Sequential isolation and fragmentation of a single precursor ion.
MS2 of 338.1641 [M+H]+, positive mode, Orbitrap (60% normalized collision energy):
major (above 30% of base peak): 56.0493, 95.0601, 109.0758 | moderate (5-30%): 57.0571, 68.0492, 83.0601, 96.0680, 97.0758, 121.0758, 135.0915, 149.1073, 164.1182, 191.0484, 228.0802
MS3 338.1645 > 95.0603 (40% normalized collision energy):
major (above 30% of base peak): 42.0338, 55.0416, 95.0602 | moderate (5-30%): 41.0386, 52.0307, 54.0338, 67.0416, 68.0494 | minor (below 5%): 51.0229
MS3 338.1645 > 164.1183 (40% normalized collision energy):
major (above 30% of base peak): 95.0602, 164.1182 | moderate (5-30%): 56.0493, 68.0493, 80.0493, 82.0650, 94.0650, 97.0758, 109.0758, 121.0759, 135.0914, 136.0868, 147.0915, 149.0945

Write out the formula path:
C15H24N5O2S+ -(C10H17N3O2S)-> C5H7N2+
C15H24N5O2S+ -(C6H10N2O2S)-> C9H14N3+
Formula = C15H23N5O2S
Smiles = CCn1cc(S(=O)(=O)N2CCCC(c3ccn(C)n3)C2)nc1C
